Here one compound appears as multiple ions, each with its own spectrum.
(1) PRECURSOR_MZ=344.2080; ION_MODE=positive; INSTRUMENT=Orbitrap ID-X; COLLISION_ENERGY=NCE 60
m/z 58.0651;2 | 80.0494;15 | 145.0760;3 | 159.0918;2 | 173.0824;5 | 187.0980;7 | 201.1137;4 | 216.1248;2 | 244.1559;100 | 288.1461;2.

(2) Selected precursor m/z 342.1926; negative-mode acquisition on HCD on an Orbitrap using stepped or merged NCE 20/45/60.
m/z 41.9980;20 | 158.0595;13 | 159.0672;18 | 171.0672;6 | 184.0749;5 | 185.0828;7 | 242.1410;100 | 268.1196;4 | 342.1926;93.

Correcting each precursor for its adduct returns 343.2007 from 344.2080 as [M+H]+; 343.1999 from 342.1926 as [M-H]-.
1. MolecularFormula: C18H25N5O2
2. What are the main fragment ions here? from the [M-H]- precursor, 242.1410 C13H16N5-; 185.0828 C10H9N4-; 159.0672 C8H7N4-; 158.0595 C8H6N4-; 41.9980 CNO-
3. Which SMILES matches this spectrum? CC(C)(C)OC(=O)N1CCCN(c2cc(-c3ccncc3)[nH]n2)CC1
